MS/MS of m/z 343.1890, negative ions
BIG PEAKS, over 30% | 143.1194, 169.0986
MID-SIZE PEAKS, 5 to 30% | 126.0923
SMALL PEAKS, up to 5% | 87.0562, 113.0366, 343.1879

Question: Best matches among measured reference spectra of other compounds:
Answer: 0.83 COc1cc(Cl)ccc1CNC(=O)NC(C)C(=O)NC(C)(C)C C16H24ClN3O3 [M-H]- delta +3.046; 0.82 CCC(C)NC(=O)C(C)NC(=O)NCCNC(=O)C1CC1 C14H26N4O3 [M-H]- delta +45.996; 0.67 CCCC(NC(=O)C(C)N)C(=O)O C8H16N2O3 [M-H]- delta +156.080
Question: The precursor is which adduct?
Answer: [M-H]-
Question: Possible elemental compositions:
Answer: C17H24N6O2 (+0.6 ppm), C13H29FN2O7 (+1.2 ppm), C17H32N2OS2 (+1.9 ppm), C15H29N4O3P (-4.2 ppm); 37 CHNOPSFCl formulas within 10 ppm
Question: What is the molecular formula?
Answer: C17H24N6O2
Question: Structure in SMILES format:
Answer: n1(Cc2ccccn2)cc(NC(=O)NC(C)C(=O)NC(C)(C)C)cn1
Question: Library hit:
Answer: N-tert-butyl-2-[({1-[(pyridin-2-yl)methyl]-1H-pyrazol-4-yl}carbamoyl)amino]propanamide
Question: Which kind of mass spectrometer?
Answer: Bruker timsTOF Pro 2
Question: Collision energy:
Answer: 20/40/60 eV combined
Question: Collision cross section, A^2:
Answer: 189.9
